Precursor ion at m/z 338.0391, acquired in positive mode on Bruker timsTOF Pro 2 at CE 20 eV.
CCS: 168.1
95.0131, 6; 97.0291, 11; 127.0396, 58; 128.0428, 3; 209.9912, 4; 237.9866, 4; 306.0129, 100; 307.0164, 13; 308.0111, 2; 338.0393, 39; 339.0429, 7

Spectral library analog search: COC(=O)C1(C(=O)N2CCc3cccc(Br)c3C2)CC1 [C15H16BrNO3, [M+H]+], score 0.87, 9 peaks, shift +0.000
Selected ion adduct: [M+H]+
Provide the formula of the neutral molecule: C15H16BrNO3
Which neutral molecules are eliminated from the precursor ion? CH4O (methanol) to 306.0129
Write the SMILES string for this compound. C1(C(=O)OC)(C(=O)N2CCc3ccc(Br)cc3C2)CC1
Molecule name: methyl 1-(7-bromo-1,2,3,4-tetrahydroisoquinoline-2-carbonyl)cyclopropane-1-carboxylate
